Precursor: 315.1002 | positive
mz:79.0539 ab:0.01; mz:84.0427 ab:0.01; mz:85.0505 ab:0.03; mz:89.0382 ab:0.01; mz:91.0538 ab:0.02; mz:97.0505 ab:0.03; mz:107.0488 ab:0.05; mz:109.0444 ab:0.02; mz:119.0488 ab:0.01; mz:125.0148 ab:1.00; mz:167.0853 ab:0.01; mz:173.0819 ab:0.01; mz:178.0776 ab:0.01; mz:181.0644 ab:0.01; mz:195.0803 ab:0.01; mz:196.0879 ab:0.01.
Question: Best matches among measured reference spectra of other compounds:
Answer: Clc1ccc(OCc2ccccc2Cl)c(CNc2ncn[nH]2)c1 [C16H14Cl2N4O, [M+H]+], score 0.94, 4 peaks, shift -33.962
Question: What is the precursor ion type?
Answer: [M+H]+
Question: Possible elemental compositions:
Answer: C7H16F5N4O2P (-0.6 ppm), C16H15ClN4O (-1.6 ppm), C9H11F5N6O (+4.7 ppm); 32 CHNOPSFCl formulas within 5 ppm
Question: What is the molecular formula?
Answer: C16H15ClN4O
Question: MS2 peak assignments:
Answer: 125.0148 C7H6Cl+; 107.0488 C7H7O+; 97.0505 C3H5N4+
Question: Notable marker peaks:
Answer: 125.0148 = chlorobenzyl
Question: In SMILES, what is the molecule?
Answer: Clc1cccc(COc2ccccc2CNc2ncn[nH]2)c1
Question: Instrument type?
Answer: Orbitrap ID-X
Question: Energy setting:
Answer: NCE 60%
